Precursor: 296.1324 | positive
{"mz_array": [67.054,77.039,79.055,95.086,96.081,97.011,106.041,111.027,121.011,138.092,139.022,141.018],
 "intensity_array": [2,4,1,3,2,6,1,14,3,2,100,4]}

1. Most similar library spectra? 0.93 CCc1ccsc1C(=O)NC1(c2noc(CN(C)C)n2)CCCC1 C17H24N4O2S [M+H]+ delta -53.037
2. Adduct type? [M+H]+
3. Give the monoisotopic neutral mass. 295.1242
4. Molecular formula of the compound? C15H21NO3S
5. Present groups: carboxylic acid; amide; piperidine; thiophene
6. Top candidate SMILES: CCc1ccsc1C(=O)N1CCCC(CCC(=O)O)C1
7. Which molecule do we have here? 3-[1-(3-ethylthiophene-2-carbonyl)piperidin-3-yl]propanoic acid
8. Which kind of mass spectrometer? Bruker timsTOF Pro 2
9. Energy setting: 40 eV
10. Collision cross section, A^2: 165.1
